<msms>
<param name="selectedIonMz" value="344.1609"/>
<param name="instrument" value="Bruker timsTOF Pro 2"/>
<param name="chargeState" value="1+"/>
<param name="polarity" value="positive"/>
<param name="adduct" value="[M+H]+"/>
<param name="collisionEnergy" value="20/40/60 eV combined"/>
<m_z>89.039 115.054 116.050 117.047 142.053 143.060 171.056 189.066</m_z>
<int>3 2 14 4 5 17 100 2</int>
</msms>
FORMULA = C18H21N3O4
SMILES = O=C(O)CCN(C(=O)c1ccc(-n2cccn2)cc1)C1CCOCC1
